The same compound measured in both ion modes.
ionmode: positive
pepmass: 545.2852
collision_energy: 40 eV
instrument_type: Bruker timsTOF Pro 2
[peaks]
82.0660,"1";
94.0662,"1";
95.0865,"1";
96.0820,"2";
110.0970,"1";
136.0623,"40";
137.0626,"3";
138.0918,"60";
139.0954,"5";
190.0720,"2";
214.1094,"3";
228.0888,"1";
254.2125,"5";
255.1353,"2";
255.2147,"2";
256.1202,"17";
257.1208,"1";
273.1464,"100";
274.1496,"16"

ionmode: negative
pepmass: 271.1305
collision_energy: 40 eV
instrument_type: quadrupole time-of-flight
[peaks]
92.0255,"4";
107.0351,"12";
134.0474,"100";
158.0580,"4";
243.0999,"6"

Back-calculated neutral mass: 272.1390 from 545.2852 as [2M+H]+; 272.1378 from 271.1305 as [M-H]-.
Question: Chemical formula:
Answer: C13H16N6O
Question: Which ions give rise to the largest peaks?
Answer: from the [M-H]- precursor, 243.0999 C11H11N6O-; 134.0474 C5H4N5-
Question: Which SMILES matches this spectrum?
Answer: O=C1CCC(Nc2nccn3cnnc23)C2(CCC2)N1
